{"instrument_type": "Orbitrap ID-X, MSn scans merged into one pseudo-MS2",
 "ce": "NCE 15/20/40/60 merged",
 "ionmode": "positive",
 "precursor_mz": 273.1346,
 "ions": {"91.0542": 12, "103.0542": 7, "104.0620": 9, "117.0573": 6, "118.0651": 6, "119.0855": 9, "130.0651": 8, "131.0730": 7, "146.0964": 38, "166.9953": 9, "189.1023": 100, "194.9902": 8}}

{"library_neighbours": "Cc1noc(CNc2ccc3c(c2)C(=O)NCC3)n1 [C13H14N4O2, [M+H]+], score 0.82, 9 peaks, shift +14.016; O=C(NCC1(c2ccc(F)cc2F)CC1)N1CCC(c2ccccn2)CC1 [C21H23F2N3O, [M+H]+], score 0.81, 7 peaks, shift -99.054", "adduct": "[M+H]+", "neutral_mass": "272.1273", "formula": "C14H16N4O2"}
